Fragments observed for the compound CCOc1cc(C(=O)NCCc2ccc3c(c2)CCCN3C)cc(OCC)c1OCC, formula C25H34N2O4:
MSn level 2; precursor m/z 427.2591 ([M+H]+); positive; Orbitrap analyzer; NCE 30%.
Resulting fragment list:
237.1122 ... 100 / 174.1274 ... 19 / 209.0809 ... 12
